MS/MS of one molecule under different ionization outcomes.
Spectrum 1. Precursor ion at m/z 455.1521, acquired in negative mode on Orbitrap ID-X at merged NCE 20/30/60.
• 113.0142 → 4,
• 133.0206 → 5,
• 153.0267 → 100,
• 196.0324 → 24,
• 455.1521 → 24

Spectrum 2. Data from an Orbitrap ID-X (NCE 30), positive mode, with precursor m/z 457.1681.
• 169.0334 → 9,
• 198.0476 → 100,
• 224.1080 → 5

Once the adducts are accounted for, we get 456.1594 from 455.1521 as [M-H]-, 456.1608 from 457.1681 as [M+H]+.
FORMULA: C23H22F2N4O4
FRAGMENTS: from the [M+H]+ precursor, 198.0476 C8H6F2N3O+
SMILES: O=C(O)CC1CCC(c2ccc(NC(=O)c3nnc(Nc4ccc(F)c(F)c4)o3)cc2)CC1
